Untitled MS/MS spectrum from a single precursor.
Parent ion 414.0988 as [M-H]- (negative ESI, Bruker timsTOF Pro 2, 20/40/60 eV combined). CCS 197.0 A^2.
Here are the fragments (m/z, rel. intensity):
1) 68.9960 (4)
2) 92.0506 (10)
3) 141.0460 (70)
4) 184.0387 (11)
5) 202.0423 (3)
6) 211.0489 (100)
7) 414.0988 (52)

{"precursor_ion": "C20H12F4N5O-", "fragments": "211.0489 C10H6F3N2-, 141.0460 C9H5N2-, 92.0506 C6H6N-", "formula": "C20H13F4N5O", "rdbe": "15", "groups": "amide, benzene ring, pyrazole, trifluoromethyl, aryl fluoride", "smiles": "c1(F)cc(NC(=O)c2cnn(-c3ccccc3)c2C(F)(F)F)ccc1-n1cccn1"}
